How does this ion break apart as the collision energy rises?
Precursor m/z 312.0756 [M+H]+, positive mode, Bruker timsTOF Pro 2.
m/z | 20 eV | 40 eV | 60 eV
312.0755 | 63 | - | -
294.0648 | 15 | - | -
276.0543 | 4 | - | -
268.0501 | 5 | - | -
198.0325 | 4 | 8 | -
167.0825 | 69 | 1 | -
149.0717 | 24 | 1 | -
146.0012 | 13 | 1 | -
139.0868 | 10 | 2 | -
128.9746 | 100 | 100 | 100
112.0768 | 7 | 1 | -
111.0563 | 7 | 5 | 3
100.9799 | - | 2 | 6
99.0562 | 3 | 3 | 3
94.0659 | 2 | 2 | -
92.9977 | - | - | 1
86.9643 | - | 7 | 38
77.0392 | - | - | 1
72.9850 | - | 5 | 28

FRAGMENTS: 294.0648 C13H13ClN3O3+, 167.0825 C8H11N2O2+, 149.0717 C8H9N2O+, 146.0012 C5H5ClNO2+, 128.9746 C5H2ClO2+, 72.9850 C3H2Cl+
FORMULA: C13H14ClN3O4
SMILES: Cn1cc(OC2COCC2NC(=O)c2ccoc2Cl)cn1
